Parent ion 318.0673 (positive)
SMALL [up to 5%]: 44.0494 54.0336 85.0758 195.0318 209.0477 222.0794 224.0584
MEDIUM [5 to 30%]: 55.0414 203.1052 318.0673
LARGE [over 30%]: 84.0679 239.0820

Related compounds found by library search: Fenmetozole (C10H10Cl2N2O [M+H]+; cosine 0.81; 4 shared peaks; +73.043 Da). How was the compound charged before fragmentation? [M+H]+. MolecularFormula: C12H16ClN3O3S. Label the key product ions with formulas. 239.0820 C11H14ClN3O+, 203.1052 C11H13N3O+, 195.0318 C9H8ClN2O+, 85.0758 C4H9N2+, 84.0679 C4H8N2+, 55.0414 C3H5N+. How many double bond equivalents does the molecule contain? 6. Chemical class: Sulfanilides. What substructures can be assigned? aniline nitrogen; sulfonamide; benzene ring; aryl chloride. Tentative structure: Cc1c(OCC2=NCCN2)ccc(Cl)c1NS(C)(=O)=O. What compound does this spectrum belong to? Dabuzalgron. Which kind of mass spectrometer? Orbitrap ID-X. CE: stepped or merged NCE 20/30/60.
